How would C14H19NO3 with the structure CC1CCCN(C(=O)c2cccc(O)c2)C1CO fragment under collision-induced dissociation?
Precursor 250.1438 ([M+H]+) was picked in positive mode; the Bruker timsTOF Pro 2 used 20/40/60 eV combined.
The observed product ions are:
+++ (over 30%):
93.035, 121.029, 250.145
++ (5 to 30%):
112.113
+ (up to 5%):
232.134
